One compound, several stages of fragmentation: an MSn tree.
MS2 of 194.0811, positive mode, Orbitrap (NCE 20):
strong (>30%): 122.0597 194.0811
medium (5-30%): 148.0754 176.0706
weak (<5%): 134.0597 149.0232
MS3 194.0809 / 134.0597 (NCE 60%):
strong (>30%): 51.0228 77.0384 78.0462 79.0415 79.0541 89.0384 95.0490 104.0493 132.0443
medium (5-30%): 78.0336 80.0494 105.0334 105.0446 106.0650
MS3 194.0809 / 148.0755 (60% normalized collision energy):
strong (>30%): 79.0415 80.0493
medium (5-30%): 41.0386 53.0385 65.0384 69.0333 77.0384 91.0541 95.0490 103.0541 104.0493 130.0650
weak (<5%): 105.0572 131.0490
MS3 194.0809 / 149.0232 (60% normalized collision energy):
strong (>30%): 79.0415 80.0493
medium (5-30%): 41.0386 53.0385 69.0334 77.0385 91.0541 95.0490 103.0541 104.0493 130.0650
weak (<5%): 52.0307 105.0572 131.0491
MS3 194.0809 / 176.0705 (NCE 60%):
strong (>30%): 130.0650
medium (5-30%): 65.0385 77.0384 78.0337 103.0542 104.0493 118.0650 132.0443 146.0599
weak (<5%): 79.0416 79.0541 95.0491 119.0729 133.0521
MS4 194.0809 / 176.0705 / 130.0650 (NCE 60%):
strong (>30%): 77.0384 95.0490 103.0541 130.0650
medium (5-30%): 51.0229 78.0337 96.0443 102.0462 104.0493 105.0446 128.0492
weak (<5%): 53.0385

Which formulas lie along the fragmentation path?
C10H12NO3+, minus C2H4O2 gives C8H8NO+
C10H12NO3+, minus CH2O2 gives C9H10NO+
C10H12NO3+, minus C2H7N gives C8H5O3+
C10H12NO3+, minus H2O gives C10H10NO2+, minus CH2O2 gives C9H8N+
Q: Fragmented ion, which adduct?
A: [M+H]+
Q: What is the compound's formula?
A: C10H11NO3
Q: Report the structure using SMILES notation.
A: O=C(O)C1CC(O)(c2cccnc2)C1
